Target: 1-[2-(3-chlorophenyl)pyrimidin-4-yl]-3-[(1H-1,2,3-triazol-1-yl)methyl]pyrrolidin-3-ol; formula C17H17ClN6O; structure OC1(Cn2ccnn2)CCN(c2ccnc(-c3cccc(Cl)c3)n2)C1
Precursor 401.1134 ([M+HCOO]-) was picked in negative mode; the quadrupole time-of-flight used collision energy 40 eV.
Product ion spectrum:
```
68.025:248 <C2H2N3->
189.019:35
217.054:313 <C12H10ClN2->
244.023:132
244.028:188 <C12H7ClN3O->
272.046:153
272.059:999 <C14H11ClN3O->
```
Collision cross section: 209.4
